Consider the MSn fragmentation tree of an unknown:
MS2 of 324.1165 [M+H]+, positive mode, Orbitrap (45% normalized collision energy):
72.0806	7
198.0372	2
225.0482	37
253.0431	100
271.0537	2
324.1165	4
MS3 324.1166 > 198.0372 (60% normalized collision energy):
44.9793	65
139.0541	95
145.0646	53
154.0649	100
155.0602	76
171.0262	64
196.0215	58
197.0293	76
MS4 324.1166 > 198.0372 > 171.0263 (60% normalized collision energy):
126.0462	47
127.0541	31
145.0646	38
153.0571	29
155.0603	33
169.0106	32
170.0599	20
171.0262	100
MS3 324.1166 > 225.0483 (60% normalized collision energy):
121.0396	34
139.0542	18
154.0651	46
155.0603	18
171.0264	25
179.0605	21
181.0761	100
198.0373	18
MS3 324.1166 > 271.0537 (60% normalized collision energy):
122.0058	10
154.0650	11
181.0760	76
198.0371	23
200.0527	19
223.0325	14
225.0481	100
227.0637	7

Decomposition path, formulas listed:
C18H18N3OS+ -(C5H9NO)-> C13H9N2S+
formula	C18H17N3OS
smiles	Nc1c(C(=O)N2CCCC2)sc2nc(-c3ccccc3)ccc12
